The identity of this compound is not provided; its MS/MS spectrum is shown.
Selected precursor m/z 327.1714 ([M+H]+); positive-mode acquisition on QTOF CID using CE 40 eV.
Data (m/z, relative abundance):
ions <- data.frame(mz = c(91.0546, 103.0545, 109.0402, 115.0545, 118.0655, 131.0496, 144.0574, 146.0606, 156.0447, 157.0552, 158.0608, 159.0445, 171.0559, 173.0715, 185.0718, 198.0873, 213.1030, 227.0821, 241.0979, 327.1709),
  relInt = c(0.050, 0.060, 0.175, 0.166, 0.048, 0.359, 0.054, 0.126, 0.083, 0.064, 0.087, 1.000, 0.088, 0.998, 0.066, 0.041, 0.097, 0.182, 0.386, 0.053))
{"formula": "C19H22N2O3", "smiles": "CC(C)(C)C1OCCC1c1nnc(C2=Cc3ccccc3OC2)o1"}
